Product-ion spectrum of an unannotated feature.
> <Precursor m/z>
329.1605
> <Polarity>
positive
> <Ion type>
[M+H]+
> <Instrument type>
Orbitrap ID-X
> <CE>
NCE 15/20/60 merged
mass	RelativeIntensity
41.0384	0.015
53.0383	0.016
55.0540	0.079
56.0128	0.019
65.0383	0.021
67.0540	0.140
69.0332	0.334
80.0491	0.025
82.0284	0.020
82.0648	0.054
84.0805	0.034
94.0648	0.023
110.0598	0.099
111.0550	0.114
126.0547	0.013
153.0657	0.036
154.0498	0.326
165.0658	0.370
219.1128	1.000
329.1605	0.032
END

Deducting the [M+H]+ adduct from the precursor gives 329.1605 - 1.0073 = 328.1532 Da.
Against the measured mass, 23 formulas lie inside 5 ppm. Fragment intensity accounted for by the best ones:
C17H20N4O3 -1.0 ppm, 100%
C12H21ClN8O +1.6 ppm, 73%
C11H21N8O2P +2.2 ppm, 88%
C10H17FN10O2 +3.7 ppm, 88%
C14H21FN4O4 -4.4 ppm, 100%
Result: C17H20N4O3 (-1.0 ppm, RDBE 10). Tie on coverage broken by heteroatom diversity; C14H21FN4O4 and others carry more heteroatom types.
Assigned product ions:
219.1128 C12H15N2O2+, loss of C5H6N2O
165.0658 C8H9N2O2+, loss of C9H12N2O
111.0550 C5H7N2O+, loss of C12H14N2O2
110.0598 C6H8NO+, loss of C11H13N3O2
69.0332 C4H5O+, loss of C13H16N4O2
67.0540 C5H7+, loss of C12H14N4O3
55.0540 C4H7+, loss of C13H14N4O3
Cleaved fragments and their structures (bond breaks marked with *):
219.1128 *C1CCN(C(=O)c2cc(C3CC3)on2)CC1
111.0550 *Oc1ccc(C)nn1
110.0598 *c1cc(C2CC2)on1
Candidate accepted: Cc1ccc(OC2CCN(C(=O)c3cc(C4CC4)on3)CC2)nn1, C17H20N4O3.
